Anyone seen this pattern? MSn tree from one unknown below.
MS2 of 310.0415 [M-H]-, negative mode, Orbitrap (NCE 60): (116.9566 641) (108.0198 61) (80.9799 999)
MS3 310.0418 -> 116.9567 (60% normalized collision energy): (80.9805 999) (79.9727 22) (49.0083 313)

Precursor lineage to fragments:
C13H13ClN3O2S- -(C9H11N3O2)-> C4H2ClS-
{"formula": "C13H14ClN3O2S", "smiles": "O=C(Nc1cnn(CC2CCCO2)c1)c1ccc(Cl)s1", "name": "5-chloro-N-{1-[(oxolan-2-yl)methyl]-1H-pyrazol-4-yl}thiophene-2-carboxamide"}
